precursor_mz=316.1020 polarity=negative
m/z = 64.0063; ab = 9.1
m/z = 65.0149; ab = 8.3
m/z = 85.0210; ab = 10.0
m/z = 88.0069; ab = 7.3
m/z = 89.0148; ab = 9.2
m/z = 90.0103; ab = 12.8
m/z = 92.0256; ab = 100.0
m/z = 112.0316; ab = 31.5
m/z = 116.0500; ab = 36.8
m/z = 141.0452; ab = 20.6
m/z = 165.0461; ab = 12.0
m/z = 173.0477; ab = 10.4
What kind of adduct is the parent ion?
[M-H]-
Determine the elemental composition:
C15H13F2N5O
Major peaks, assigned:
141.0452 C9H5N2-; 112.0316 C4H3FN3-; 92.0256 C4H2N3-
For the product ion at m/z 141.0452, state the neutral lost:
C6H7F2N3O
Proposed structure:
Cc1nn(-c2ccccc2)cc1C(=O)Nc1cnn(C(F)F)c1
What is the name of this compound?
N-[1-(difluoromethyl)-1H-pyrazol-4-yl]-3-methyl-1-phenyl-1H-pyrazole-4-carboxamide
MS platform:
Bruker timsTOF Pro 2
Energy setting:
60 eV
CCS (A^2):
176.3
